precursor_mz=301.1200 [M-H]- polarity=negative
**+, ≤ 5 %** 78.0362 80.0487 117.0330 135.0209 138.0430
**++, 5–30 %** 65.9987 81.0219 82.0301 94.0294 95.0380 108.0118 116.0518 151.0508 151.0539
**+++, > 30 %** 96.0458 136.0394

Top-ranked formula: C16H18N2O4. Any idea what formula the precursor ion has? C16H17N2O4-. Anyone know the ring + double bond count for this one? 9. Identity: 2-[1-(3,5-dimethyl-1,2-oxazol-4-yl)-N-methylformamido]-3-phenylpropanoic acid. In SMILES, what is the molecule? Cc1noc(C)c1C(=O)N(C)C(Cc1ccccc1)C(=O)O. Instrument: Bruker timsTOF Pro 2. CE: 60 eV. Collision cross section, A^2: 168.3.
